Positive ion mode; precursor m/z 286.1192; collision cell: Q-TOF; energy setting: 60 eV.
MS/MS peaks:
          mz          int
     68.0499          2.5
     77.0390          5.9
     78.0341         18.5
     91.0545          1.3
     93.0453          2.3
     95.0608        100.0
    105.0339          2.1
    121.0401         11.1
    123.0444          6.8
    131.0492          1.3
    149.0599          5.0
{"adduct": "[M+H]+", "formula": "C15H15N3O3", "smiles": "O=C(NCc1ccc2c(c1)OCCO2)Nc1ccncc1"}
